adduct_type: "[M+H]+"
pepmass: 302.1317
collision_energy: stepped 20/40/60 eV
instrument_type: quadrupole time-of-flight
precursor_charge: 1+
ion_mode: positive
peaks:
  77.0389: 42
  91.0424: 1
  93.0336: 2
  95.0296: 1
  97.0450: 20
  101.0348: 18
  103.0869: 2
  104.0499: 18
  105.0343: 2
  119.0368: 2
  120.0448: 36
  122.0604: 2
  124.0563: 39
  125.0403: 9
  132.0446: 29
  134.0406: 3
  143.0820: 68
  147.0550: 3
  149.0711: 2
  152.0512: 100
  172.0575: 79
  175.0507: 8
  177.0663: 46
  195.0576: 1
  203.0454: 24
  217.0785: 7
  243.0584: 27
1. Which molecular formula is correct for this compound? C13H17F2N3O3
2. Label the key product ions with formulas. 172.0575 C8H8F2NO+, 152.0512 C8H7FNO+, 143.0820 C6H11N2O2+
3. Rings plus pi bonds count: 6
4. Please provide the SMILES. c1cccc(OC(F)F)c1NCC(=O)NC(=O)NCCC
